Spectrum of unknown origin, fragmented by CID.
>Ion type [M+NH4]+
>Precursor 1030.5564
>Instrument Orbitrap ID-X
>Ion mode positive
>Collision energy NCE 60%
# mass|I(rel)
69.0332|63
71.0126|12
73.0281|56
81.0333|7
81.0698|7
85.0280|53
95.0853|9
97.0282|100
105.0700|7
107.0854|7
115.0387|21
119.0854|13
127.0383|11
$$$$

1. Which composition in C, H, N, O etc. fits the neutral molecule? C51H80O20
2. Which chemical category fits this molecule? Prenol lipids / Terpene glycosides
3. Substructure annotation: carboxylic acid; alcohol; glycoside
4. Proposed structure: C=C1CCC2(C(=O)O)CCC3(C)C(=CCC4C5(C)CCC(OC6OC(COC7OCC(O)C(OC8OCC(O)C(O)C8O)C7O)C(OC7OCC(O)C(O)C7O)C(O)C6O)C(C)(C)C5CCC43C)C2C1C
